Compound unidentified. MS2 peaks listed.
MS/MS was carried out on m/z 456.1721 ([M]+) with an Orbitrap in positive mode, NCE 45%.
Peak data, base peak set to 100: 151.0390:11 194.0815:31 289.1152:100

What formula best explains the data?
C28H27NO3P+
Canonical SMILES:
COc1cc(C(=O)NCC[P+](c2ccccc2)(c2ccccc2)c2ccccc2)ccc1O
